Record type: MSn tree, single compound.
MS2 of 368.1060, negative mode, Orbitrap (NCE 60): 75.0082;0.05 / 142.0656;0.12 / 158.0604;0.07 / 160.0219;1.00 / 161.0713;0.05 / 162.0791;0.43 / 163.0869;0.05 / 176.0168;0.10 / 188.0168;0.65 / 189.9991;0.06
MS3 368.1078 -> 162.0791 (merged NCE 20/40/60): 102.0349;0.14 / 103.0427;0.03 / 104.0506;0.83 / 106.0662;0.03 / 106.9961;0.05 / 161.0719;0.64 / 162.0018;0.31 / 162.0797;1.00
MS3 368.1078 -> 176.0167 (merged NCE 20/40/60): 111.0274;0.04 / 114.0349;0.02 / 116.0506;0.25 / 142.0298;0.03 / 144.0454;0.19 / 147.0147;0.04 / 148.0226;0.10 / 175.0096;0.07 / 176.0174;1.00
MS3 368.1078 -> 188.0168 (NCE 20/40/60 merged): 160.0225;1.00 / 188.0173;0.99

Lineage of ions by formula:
C19H18N3O3S- -(C10H8NO2S)-> C9H10N2O-
C19H18N3O3S- -(C10H12N2O2)-> C9H6NOS-
C19H18N3O3S- -(C9H12N2O2)-> C10H6NOS-
{"adduct": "[M-H]-", "formula": "C19H19N3O3S", "smiles": "n1cccc2ccc(C)c(S(=O)(=O)Nc3ccc(CC(=O)NC)cc3)c12"}
